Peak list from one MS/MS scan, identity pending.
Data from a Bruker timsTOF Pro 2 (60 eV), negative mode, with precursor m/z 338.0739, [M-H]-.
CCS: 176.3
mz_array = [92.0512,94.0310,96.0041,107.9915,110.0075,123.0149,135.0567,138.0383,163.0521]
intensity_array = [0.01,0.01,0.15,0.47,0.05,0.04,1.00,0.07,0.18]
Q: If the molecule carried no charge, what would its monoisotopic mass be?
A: 339.0808
Q: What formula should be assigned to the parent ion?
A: C15H17ClN3O2S-
Q: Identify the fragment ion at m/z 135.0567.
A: C7H7N2O-
Q: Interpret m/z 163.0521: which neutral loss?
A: C7H10ClNS
Q: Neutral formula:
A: C15H18ClN3O2S
Q: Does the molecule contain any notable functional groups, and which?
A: amide; thiophene; pyrimidine; aryl chloride
Q: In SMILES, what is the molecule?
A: Cc1nc(C)[nH]c(=O)c1CC(=O)N(CC)Cc1ccc(Cl)s1
